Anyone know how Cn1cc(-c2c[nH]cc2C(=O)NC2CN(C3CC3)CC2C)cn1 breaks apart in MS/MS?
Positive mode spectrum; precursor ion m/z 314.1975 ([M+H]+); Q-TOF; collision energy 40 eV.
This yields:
m/z = 174.0668 159.0434 133.0402 124.1128 141.1392 146.0722 119.0609 82.0653 129.0451
INTENSITY = 1.00 0.22 0.18 0.14 0.12 0.07 0.04 0.03 0.02
